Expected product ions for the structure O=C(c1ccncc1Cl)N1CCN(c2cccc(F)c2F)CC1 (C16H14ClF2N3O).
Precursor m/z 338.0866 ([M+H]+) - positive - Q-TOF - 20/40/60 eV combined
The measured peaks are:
Small peaks (below 5%): 78.035, 113.004, 119.061, 128.027, 168.063 [C9H8F2N+], 183.033 [C8H8ClN2O+], 183.074 [C9H9F2N2+], 196.081 [C10H10F2N2+]
Mid-size peaks (5-30%): 140.031 [C7H4F2N+], 197.089 [C10H11F2N2+], 225.084
Big peaks (above 30% of base peak): 114.011, 338.087 [C16H15ClF2N3O+]
